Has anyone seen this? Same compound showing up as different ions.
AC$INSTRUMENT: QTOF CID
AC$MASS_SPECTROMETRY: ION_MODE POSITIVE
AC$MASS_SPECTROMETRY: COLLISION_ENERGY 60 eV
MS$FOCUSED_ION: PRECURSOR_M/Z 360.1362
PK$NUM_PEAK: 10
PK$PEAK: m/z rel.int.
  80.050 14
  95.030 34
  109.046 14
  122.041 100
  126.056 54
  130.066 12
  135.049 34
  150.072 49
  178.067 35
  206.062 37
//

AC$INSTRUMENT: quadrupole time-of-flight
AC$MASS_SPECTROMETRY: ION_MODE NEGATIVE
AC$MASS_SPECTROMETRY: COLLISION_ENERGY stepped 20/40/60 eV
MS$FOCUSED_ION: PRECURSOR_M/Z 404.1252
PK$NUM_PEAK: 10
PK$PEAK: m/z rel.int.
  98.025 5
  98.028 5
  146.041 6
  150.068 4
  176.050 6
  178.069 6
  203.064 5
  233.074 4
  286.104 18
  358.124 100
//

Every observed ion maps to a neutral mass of 359.1289 from 360.1362 as [M+H]+, 359.1270 from 404.1252 as [M+HCOO]-.
1. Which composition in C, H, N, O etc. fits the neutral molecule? C18H18FN3O4
2. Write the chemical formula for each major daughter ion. from the [M+H]+ precursor, 206.062 C11H9FNO2+; 178.067 C10H9FNO+; 150.072 C9H9FN+; 135.049 C8H6FN+; 122.041 C7H5FN+
3. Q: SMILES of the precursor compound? O=C(C1CCN(c2ccc(F)cc2)C1=O)N1CC(c2cc(CO)on2)C1
4. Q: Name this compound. 1-(4-fluorophenyl)-3-{3-[5-(hydroxymethyl)-1,2-oxazol-3-yl]azetidine-1-carbonyl}pyrrolidin-2-one
